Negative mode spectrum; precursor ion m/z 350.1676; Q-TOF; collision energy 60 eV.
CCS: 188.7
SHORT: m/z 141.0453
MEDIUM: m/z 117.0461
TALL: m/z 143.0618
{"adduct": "[M-H]-", "formula": "C21H22FN3O", "fragments": "143.0618 C9H7N2-; 117.0461 C7H5N2-", "smiles": "c1ccc2[nH]c(C(C)NC(=O)C3(c4ccc(F)cc4)CCCC3)nc2c1"}
